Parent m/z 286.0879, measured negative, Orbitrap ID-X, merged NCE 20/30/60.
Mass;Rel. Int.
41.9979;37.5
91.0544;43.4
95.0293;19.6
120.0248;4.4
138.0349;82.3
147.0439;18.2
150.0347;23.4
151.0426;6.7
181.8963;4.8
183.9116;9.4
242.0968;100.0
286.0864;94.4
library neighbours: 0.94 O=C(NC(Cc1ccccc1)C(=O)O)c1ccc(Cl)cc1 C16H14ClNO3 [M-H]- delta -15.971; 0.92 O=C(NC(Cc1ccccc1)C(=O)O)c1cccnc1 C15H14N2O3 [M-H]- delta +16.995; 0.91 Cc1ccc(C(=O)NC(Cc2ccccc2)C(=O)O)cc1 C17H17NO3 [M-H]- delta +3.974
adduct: [M-H]-
formula: C16H14FNO3
groups: carboxylic acid; amide; benzene ring; aryl fluoride
smiles: c1cccc(CC(NC(=O)c2ccc(F)cc2)C(=O)O)c1
